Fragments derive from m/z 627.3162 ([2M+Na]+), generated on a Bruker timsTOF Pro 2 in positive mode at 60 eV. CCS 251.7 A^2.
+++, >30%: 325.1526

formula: C17H22N2O3
